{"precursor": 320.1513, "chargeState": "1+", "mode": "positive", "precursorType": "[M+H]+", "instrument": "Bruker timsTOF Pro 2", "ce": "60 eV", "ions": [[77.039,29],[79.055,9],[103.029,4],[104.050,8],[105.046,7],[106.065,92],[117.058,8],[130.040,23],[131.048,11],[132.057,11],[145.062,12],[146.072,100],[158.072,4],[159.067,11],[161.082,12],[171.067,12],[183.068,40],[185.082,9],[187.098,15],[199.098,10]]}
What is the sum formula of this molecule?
C18H17N5O
Predicted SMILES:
c12ccc(N(C)C3CCN(c4ccccc4)C3=O)nc1nccn2
